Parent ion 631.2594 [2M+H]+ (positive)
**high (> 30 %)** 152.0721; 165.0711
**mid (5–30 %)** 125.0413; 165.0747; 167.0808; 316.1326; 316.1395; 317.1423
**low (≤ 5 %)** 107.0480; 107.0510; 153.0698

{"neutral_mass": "315.1271", "formula": "C18H18FNO3", "groups": "amide, phenol, benzene ring, aryl fluoride", "smiles": "c1ccc(F)c2c1C(NC(=O)Cc1cccc(O)c1)CCCO2", "name": "N-(9-fluoro-2,3,4,5-tetrahydro-1-benzoxepin-5-yl)-2-(3-hydroxyphenyl)acetamide", "instrument": "Bruker timsTOF Pro 2", "collision_energy": "40 eV", "ccs": "248.4"}
